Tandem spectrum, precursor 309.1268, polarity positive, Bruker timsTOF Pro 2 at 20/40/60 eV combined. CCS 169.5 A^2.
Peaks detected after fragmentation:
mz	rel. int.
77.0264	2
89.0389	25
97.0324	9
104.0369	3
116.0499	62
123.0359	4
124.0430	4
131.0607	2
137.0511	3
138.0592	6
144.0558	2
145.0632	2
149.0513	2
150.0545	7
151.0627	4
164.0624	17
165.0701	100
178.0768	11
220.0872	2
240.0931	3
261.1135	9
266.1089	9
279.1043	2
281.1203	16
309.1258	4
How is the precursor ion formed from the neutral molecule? [M+H]+
Anyone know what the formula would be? C16H13FN6
Best-matching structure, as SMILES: Cc1nnnn1-c1cc(NCc2cccc(C#N)c2)ccc1F
Compound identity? 3-({[4-fluoro-3-(5-methyl-1H-1,2,3,4-tetrazol-1-yl)phenyl]amino}methyl)benzonitrile
